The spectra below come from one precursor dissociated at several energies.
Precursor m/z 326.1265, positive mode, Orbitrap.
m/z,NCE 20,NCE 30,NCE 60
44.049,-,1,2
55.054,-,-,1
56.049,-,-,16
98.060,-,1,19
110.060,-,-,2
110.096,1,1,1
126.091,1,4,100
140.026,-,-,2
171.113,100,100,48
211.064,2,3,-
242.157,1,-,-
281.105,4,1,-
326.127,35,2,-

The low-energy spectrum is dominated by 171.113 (C8H15N2O2+), the high-energy spectrum by 126.091 (C7H12NO+).
State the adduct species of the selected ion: [M+H]+
Main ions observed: 171.113 C8H15N2O2+, 126.091 C7H12NO+, 98.060 C5H8NO+, 56.049 C3H6N+
Provide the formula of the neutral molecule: C15H20ClN3O3
2D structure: CC(C(=O)Nc1ccccc1Cl)N1CCC(O)(C(N)=O)CC1
